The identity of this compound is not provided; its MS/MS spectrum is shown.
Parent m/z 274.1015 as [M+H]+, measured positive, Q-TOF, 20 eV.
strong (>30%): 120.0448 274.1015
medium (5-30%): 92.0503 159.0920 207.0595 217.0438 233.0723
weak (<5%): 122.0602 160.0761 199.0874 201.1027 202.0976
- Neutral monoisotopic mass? 273.0936
- Which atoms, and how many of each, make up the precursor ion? C14H16N3OS+
- Main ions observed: 159.0920 C10H11N2+, 120.0448 C7H6NO+, 92.0503 C6H6N+
- Looking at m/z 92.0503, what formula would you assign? C6H6N+
- What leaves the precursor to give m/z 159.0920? C4H5NOS
- Proposed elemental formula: C14H15N3OS
- Double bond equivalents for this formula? 9
- Which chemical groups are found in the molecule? amide; pyridine; thiazole
- Structure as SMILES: Cc1ccc(C(=O)N(c2nc(C)cs2)C2CC2)cn1
